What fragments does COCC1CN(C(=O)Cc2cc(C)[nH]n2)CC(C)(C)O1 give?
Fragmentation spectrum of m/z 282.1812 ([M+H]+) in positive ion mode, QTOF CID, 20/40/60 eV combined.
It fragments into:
S [>30%] | 95.0614,160.1339,264.1716,282.1816
M [5-30%] | 84.0818,123.0563,142.1234
